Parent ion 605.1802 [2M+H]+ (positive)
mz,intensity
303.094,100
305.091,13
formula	C13H19ClN2O2S
instrument	Bruker timsTOF Pro 2
collision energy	20 eV
ccs	224.9
